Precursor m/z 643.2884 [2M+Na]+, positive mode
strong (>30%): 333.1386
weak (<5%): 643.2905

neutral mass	310.1493
formula	C16H20F2N2O2
instrument	Bruker timsTOF Pro 2
collision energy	stepped 20/40/60 eV
ccs	245.8
